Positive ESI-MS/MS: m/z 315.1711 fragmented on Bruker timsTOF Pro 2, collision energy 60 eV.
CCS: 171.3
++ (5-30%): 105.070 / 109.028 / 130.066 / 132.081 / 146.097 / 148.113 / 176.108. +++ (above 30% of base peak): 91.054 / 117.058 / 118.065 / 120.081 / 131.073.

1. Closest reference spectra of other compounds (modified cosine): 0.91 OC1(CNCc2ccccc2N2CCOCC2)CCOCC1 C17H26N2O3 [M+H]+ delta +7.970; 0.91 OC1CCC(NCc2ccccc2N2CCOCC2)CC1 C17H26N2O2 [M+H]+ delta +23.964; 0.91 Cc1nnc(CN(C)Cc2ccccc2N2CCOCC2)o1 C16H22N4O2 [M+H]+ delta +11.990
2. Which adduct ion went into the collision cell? [M+H]+
3. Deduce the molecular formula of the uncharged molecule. C18H22N2O3
4. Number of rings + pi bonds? 9
5. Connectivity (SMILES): Cc1ccc(C(=O)N(C)Cc2ccccc2N2CCOCC2)o1
6. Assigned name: N,5-dimethyl-N-{[2-(morpholin-4-yl)phenyl]methyl}furan-2-carboxamide
